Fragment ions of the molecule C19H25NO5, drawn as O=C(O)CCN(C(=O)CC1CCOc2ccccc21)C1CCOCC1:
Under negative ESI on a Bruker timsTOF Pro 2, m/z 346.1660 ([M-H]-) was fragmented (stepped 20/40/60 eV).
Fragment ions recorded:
100.0760 4 C5H10NO-
132.0577 3 C9H8O-
147.0812 34 C10H11O-
172.0977 100 C8H14NO3-
173.0611 5 C11H9O2-
274.1450 35 C16H20NO3-
346.1655 42 C19H24NO5-
